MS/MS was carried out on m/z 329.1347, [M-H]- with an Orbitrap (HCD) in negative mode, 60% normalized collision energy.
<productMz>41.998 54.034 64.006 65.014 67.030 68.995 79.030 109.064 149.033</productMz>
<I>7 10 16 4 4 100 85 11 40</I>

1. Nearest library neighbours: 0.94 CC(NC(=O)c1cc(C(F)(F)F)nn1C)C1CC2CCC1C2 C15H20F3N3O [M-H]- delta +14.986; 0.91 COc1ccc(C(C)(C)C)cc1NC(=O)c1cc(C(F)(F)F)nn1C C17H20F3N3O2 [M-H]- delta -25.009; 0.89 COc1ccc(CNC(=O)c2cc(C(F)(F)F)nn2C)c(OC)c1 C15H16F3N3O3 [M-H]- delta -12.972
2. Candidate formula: C13H17F3N6O
3. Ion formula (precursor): C13H16F3N6O-
4. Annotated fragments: 149.033 C5H4F3N2-; 79.030 C4H3N2-; 68.995 CF3-; 41.998 CNO-
5. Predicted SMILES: C(=O)(NCc1cc(C(F)(F)F)nn1C)Nc1cn(C)nc1CC
